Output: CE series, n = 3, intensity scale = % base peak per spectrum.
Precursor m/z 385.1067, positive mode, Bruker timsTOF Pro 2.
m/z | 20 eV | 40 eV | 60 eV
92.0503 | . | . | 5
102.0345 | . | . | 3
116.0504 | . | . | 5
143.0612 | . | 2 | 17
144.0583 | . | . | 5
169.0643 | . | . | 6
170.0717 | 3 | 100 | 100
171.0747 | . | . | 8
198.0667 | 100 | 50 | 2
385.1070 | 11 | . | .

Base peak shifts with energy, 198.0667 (C11H8N3O+) first, then 170.0717 (C10H8N3+) at the top of the ramp.
Q: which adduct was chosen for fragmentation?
[M+H]+
Q: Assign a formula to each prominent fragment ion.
198.0667 C11H8N3O+; 170.0717 C10H8N3+
Determine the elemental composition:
C19H17ClN4O3
SMILES:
COc1cc(NC(=O)c2cccc(Nc3ncccn3)c2)c(OC)cc1Cl
